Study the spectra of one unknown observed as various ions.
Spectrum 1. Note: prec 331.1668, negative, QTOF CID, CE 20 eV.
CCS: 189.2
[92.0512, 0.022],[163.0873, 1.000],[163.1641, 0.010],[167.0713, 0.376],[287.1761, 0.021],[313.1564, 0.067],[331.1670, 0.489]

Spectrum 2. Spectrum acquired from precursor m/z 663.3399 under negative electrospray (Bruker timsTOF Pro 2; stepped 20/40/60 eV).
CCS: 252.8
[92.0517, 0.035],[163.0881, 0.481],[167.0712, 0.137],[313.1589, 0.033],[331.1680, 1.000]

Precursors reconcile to 332.1741 from 331.1668 as [M-H]-; 332.1736 from 663.3399 as [2M-H]-.
{"formula": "C18H24N2O4", "fragments": "from the [2M-H]- precursor, 331.1680 C18H23N2O4-, 167.0712 C9H11O3-, 163.0881 C9H11N2O-, 92.0517 C6H6N-", "smiles": "CCNC(=O)c1ccc(NC(=O)CC2(C(=O)O)CCCCC2)cc1"}
